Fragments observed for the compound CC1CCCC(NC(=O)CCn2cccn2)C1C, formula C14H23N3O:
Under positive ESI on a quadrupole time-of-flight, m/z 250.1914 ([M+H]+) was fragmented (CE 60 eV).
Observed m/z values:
67.0557  5 / 69.0458  100 / 69.0710  70 / 72.0454  65 / 81.0449  21
